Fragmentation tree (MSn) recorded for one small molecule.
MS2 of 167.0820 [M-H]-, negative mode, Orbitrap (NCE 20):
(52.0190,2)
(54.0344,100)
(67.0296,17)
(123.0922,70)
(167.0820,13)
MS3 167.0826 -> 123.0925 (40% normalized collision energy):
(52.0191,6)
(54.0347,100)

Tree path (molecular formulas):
C8H11N2O2- -(CO2)-> C7H11N2-
Which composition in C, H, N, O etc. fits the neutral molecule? C8H12N2O2. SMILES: n1c(C(C)C)cc(C(=O)O)n1C.
